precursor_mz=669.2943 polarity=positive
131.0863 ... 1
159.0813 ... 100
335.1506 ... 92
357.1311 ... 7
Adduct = [2M+H]+
Formula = C19H18N4O2
Fragments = 335.1506 C19H19N4O2+, 159.0813 C11H11O+
Smiles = O=C(NCc1nc(-c2ccccn2)no1)c1ccc2c(c1)CCCC2
Instrument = Bruker timsTOF Pro 2
Collision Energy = stepped 20/40/60 eV
Ccs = 245.0
